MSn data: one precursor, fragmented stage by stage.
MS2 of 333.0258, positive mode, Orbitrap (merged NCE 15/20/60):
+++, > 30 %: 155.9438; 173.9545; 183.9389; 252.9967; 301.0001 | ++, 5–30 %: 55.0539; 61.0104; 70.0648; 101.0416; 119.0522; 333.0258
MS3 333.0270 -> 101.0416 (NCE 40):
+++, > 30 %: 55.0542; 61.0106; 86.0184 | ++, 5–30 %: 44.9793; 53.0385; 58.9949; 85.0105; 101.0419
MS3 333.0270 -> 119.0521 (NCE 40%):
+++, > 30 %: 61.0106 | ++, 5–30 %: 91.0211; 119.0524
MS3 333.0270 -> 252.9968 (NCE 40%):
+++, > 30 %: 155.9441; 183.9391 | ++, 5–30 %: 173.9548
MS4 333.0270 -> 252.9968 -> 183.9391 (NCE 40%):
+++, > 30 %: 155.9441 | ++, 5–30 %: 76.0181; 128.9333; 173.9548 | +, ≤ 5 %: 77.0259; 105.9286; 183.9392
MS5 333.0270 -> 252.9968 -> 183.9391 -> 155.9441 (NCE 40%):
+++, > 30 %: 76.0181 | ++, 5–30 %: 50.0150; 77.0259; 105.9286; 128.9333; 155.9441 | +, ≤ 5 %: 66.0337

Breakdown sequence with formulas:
C12H18BrN2O2S+ -(C7H9BrN2O2)-> C5H9S+
C12H18BrN2O2S+ -(C7H7BrN2O)-> C5H11OS+
C12H18BrN2O2S+ -(C2H8OS)-> C10H10BrN2O+ -(C4H7N)-> C6H3BrNO+ -(CO)-> C5H3BrN+
1. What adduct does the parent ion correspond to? [M+H]+
2. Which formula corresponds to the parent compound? C12H17BrN2O2S
3. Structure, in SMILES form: COC(CCSC)CNC(=O)c1cncc(Br)c1
